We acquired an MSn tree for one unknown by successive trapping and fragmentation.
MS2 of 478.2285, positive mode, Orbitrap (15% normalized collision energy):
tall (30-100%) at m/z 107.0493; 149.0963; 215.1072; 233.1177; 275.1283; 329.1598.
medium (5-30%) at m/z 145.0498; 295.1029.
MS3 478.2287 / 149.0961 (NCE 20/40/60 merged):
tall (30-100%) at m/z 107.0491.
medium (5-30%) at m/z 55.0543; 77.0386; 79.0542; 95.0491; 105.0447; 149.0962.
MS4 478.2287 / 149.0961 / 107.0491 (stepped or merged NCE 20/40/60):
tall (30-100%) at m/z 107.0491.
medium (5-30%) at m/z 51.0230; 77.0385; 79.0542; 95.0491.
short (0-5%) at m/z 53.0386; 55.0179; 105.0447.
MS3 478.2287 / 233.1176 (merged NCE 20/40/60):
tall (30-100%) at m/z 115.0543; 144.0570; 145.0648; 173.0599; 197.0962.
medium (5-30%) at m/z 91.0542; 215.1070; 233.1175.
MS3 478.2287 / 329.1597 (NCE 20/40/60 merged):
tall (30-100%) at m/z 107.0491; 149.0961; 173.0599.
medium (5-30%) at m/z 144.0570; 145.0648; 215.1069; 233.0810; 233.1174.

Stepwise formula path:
C21H36NO11+, minus C11H23NO10 gives C10H13O+, minus C3H6 gives C7H7O+
C21H36NO11+, minus C7H19NO8 gives C14H17O3+
C21H36NO11+, minus C5H11NO4 gives C16H25O7+
Adduct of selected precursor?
[M+NH4]+
What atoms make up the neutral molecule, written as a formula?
C21H32O11
Class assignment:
Fatty Acyls / Fatty acyl glycosides
Predicted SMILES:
CC(CCc1ccc(O)cc1)OC1OC(COC2OC(CO)C(O)C2O)C(O)C(O)C1O
Organism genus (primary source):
Betula
